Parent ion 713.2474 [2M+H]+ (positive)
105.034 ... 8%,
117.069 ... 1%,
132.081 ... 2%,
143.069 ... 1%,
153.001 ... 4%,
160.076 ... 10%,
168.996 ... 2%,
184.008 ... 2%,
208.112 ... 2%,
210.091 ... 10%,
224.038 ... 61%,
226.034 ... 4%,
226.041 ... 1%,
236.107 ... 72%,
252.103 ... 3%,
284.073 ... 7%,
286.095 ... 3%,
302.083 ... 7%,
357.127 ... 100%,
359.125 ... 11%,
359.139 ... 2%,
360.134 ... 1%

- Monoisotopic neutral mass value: 356.1195
- What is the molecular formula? C19H20N2O3S
- Precursor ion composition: C38H41N4O6S2+
- Which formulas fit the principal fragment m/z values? 236.107 C16H14NO+; 224.038 C10H10NO3S+; 160.076 C10H10NO+; 153.001 C7H5O2S+; 105.034 C7H5O+
- Any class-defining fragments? 105.034 = benzoyl
- Structure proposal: O=C(c1cccc(S(=O)(=O)NC2CC2)c1)N1CCc2ccccc2C1
- Which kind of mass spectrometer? Bruker timsTOF Pro 2
- CE: 60 eV
- Collision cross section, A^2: 248.1
